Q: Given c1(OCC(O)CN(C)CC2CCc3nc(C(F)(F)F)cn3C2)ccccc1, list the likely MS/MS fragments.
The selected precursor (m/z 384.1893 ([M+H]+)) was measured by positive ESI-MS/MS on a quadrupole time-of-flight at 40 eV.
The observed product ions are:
picco 84.0815: 93 [C5H10N+]
picco 105.0709: 81
picco 107.0500: 92
picco 133.0659: 128
picco 194.1182: 999 [C11H16NO2+]
picco 201.0636: 100 [C9H8F3N2+]
picco 203.0802: 120 [C9H10F3N2+]
picco 205.0948: 163 [C9H12F3N2+]
picco 246.1220: 62 [C11H15F3N3+]
picco 272.1369: 109 [C13H17F3N3+]
picco 290.1476: 76 [C13H19F3N3O+]
picco 384.1898: 321 [C19H25F3N3O2+]
CCS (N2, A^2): 181.2
